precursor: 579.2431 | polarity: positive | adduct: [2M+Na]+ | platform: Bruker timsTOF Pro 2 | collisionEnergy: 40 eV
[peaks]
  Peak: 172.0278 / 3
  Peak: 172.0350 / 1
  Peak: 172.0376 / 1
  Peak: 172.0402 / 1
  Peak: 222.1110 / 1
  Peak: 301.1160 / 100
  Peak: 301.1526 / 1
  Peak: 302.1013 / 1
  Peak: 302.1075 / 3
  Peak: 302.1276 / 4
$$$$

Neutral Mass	278.1267
Formula	C14H18N2O4
Groups	carboxylic acid, amide, pyridine, pyrrolidine
Smiles	Cc1ccn(CC(=O)N2CC(C)C(C(=O)O)C2)c(=O)c1
